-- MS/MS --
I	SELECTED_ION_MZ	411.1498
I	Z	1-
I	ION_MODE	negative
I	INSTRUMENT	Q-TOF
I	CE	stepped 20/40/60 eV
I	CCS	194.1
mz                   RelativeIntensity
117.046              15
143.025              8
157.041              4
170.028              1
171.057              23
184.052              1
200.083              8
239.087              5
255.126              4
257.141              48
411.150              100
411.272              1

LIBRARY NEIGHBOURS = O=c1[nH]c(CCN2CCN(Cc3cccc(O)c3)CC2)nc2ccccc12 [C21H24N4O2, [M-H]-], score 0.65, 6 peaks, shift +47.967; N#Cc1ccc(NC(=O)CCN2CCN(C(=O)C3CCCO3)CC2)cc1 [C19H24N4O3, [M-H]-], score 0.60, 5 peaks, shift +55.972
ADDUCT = [M-H]-
FORMULA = C21H24N4O3S
FRAGMENTS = 257.141 C14H17N4O-, 255.126 C14H15N4O-, 200.083 C11H10N3O-, 171.057 C10H7N2O-, 157.041 C9H5N2O-, 143.025 C8H3N2O-, 117.046 C7H5N2-
SMILES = c1cccc(CS(=O)(=O)N2CCN(CCC(=O)Nc3ccc(C#N)cc3)CC2)c1
